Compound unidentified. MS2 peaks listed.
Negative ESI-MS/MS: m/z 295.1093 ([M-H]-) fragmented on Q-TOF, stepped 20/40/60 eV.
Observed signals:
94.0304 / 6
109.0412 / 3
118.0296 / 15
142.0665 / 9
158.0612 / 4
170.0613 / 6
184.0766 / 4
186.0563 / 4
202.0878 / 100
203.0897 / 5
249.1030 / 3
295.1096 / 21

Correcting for [M-H]-, the parent compound comes out at 295.1093 + 1.0073 = 296.1166 Da.
Of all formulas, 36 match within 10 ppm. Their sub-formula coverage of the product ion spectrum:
C17H16N2O3 +1.6 ppm, 97%
C11H17N6O2P +5.1 ppm, 97%
C10H13FN8O2 +6.8 ppm, 97%
C14H20N2O3S -9.7 ppm, 98%
Result: C17H16N2O3 (+1.6 ppm, RDBE 11). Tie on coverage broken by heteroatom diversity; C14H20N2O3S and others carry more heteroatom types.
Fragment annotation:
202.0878 C12H12NO2-, loss of C5H3NO
186.0563 C11H8NO2-, loss of C6H7NO
170.0613 C11H8NO-, loss of C6H7NO2
142.0665 C10H8N-, loss of C7H7NO3
94.0304 C5H4NO-, loss of C12H11NO2
Fragment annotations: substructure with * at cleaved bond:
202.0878 *NC(c1ccco1)c1ccccc1OC
186.0563 *NC(c1ccco1)c1ccccc1O*
170.0613 *NC(c1ccco1)c1ccccc1*
94.0304 *C(=O)c1ccc[nH]1
Conclusion: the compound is c1cccc(C(NC(=O)c2ccc[nH]2)c2ccco2)c1OC, formula C17H16N2O3.
